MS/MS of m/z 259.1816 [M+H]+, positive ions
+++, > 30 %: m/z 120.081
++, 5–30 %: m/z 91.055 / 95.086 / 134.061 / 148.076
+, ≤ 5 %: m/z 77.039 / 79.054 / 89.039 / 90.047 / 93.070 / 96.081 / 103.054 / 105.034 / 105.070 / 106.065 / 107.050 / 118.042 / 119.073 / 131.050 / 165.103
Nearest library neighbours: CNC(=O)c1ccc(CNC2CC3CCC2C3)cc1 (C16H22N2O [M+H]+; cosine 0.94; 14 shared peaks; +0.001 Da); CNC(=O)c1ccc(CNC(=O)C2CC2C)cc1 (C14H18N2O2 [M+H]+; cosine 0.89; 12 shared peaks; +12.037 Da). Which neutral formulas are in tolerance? C13H23FN2O2 (-0.1 ppm), C14H27O2P (-2.1 ppm), C15H27ClO (-2.8 ppm), C16H22N2O (+4.3 ppm), C13H26N2OS (-8.8 ppm); 7 CHNOPSFCl formulas within 10 ppm. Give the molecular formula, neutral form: C16H22N2O. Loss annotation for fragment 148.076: C7H13N. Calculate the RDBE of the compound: 7. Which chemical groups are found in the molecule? amide; secondary amine; benzene ring. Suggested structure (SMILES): CNC(=O)c1ccc(CNC23CCCCC2C3)cc1. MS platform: Bruker timsTOF Pro 2. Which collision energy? 40 eV.
